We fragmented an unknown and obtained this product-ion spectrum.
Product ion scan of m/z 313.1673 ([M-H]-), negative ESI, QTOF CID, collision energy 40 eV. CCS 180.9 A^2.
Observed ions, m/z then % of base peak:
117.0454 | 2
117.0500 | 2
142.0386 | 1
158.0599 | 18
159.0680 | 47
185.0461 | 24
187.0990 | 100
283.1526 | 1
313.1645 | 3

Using [M-H]-, the arithmetic 313.1673 + 1.0073 gives 314.1746 Da for M.
Against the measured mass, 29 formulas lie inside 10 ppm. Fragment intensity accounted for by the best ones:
C17H22N4O2 +1.0 ppm, 98%
C15H21F3N4 +8.7 ppm, 98%
C13H18N10 +9.5 ppm, 98%
C17H22N4O2 or C13H18N10? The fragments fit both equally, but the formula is C17H22N4O2 (+1.0 ppm, RDBE 9).
Reading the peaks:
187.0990 C10H11N4-, loss of C7H10O2
185.0461 C9H5N4O-, loss of C8H16O
159.0680 C8H7N4-, loss of C9H14O2
158.0599 C10H8NO-, loss of C7H13N3O
Give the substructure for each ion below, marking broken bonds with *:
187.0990 *Nc1cccc(-c2nncn2CC)c1
185.0461 *C(=O)Nc1cccc(-c2nncn2*)c1
159.0680 *Nc1cccc(-c2nncn2*)c1
The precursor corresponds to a C17H22N4O2 species with structure CCn1cnnc1-c1cccc(NC(=O)CCC2CCCO2)c1.
